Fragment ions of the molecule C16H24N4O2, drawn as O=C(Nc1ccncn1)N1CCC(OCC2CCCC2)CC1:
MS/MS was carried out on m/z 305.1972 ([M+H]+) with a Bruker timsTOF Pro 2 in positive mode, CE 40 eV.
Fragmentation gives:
83.0856	16
84.0809	97
95.0239	2
97.0400	7
122.0351	100
128.0709	23
CCS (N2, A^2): 186.6
